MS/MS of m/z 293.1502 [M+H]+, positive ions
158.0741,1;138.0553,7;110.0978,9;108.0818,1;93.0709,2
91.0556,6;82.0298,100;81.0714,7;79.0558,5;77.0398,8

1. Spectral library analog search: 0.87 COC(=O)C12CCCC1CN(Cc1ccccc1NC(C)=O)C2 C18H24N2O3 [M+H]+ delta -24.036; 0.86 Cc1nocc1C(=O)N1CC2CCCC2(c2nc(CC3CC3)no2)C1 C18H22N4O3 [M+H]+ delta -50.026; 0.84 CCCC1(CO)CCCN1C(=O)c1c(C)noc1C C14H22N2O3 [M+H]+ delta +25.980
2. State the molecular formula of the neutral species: C15H20N2O4
3. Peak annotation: 138.0553 C7H8NO2+; 110.0978 C7H12N+; 91.0556 C7H7+; 82.0298 C4H4NO+; 81.0714 C6H9+; 79.0558 C6H7+; 77.0398 C6H5+
4. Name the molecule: (3aS,6aR)-2-(5-ethyl-3-methyl-1,2-oxazole-4-carbonyl)-octahydrocyclopenta[c]pyrrole-3a-carboxylic acid
5. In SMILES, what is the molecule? CCc1onc(C)c1C(=O)N1CC2CCCC2(C(=O)O)C1
6. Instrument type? Bruker timsTOF Pro 2
7. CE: 60 eV
8. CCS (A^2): 165.8
